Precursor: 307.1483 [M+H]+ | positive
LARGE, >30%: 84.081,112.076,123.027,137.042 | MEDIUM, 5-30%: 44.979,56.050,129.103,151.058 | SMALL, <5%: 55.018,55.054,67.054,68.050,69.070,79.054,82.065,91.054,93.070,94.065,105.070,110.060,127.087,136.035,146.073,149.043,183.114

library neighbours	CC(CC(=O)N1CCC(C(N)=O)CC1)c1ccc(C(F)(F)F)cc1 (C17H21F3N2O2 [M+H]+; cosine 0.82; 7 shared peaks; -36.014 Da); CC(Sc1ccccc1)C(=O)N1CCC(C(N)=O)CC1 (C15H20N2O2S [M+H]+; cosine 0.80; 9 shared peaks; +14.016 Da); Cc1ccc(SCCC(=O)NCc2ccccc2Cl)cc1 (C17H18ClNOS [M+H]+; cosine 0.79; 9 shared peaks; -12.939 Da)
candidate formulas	C11H17F3N6O (-1.9 ppm), C16H22N2O2S (+2.7 ppm), C14H24FO4P (+4.6 ppm); 15 CHNOPSFCl formulas within 5 ppm
formula	C16H22N2O2S
smiles	c1cc(SCCC(=O)N2CCC(C(N)=O)CC2)ccc1C
instrument	Orbitrap ID-X
collision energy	NCE 60%
